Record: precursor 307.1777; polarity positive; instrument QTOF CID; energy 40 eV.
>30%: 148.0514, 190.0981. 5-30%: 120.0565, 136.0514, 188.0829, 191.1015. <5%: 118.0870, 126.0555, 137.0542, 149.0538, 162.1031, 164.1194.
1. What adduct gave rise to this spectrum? [M+H]+
2. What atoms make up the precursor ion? C15H23N4O3+
3. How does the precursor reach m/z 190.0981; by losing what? C5H11NO2
4. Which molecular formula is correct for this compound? C15H22N4O3
5. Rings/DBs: 7
6. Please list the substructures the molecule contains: alcohol, urea, pyridine, pyrrolidine
7. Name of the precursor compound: 4-hydroxy-2-(hydroxymethyl)-N-[2-(pyrrolidin-1-yl)pyridin-3-yl]pyrrolidine-1-carboxamide
8. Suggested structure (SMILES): O=C(Nc1cccnc1N1CCCC1)N1CC(O)CC1CO
